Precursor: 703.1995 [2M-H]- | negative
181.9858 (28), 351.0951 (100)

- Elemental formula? C15H20N4O2S2
- Enter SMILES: CCOC1CC(CCNC(=O)Nc2nnc(-c3ccsc3)s2)C1
- MS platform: Bruker timsTOF Pro 2
- Collision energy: 40 eV
- Collision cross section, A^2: 268.9
